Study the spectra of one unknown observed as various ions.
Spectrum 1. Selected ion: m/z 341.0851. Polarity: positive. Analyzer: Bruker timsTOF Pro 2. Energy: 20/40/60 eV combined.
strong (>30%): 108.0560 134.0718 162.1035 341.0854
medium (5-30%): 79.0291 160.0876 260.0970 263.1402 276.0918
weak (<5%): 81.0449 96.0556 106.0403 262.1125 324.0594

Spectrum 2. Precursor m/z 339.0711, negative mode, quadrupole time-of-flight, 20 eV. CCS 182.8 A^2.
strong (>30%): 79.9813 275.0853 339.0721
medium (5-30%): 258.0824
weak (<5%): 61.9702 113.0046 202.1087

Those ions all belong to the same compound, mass 340.0778 from 341.0851 as [M+H]+, 340.0784 from 339.0711 as [M-H]-.
- Give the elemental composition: C12H16N6O2S2
- Assigned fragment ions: from the [M-H]- precursor, 258.0824 C12H12N5S-, 79.9813 H2NO2S-
- Enter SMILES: NS(=O)(=O)c1cnc(NC2CCN(c3ncccn3)CC2)s1
